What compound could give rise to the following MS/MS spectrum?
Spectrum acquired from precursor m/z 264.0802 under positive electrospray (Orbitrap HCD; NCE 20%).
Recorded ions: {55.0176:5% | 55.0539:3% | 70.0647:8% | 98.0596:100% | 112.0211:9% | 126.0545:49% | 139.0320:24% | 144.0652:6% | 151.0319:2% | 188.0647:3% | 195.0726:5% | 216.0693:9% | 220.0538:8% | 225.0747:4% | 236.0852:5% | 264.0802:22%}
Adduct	[M+H]+
Formula	C12H13N3O2S
Groups	lactam; thiophene
Smiles	Cc1ccsc1-c1noc(C2CCC(=O)NC2)n1
